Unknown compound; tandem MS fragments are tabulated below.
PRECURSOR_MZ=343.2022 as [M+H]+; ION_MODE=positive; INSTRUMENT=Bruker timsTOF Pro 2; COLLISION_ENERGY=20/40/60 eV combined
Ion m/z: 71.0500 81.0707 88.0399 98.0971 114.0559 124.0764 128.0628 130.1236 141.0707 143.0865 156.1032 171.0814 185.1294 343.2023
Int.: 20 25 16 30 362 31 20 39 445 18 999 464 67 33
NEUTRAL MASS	342.1943
PRECURSOR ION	C20H27N2O3+
FRAGMENTS	185.1294 C9H17N2O2+, 171.0814 C12H11O+, 156.1032 C8H14NO2+, 141.0707 C11H9+, 114.0559 C5H8NO2+
FORMULA	C20H26N2O3
RDBE	9
NAME	4-methoxy-N-[(2-methoxynaphthalen-1-yl)methyl]-2-methylpiperidine-1-carboxamide
SMILES	COc1ccc2ccccc2c1CNC(=O)N1CCC(OC)CC1C
